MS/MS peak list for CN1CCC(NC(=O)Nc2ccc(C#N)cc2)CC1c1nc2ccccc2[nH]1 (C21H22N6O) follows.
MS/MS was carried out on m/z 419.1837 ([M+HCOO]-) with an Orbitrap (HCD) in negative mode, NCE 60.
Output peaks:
≤ 5 %: 41.9982 [CNO-]	172.0875 [C10H10N3-]	212.1187 [C13H14N3-]
5–30 %: 117.0456 [C7H5N2-]
> 30 %: 229.1451 [C13H17N4-]
